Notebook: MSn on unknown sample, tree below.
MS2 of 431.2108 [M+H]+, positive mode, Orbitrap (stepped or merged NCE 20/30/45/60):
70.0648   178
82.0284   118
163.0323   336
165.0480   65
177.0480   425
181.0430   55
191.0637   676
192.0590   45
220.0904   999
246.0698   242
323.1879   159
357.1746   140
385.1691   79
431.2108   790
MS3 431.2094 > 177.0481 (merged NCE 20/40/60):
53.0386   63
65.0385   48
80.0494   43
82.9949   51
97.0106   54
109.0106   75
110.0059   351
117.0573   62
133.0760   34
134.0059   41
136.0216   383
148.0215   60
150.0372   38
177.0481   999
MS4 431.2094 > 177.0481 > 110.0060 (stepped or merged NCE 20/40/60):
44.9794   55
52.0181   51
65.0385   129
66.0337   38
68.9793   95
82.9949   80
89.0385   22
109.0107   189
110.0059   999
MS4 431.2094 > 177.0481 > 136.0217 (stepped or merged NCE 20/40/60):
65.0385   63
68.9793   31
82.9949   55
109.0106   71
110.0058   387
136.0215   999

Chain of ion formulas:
C22H31N4O3S+ -(C13H22N2O3)-> C9H9N2S+ -(C2H3N)-> C7H6NS+
1. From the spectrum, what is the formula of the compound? C22H30N4O3S
2. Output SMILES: C1CC(C(=O)OCC)CCC1CNC(=O)N1CCCn2nc(-c3cccs3)cc2C1
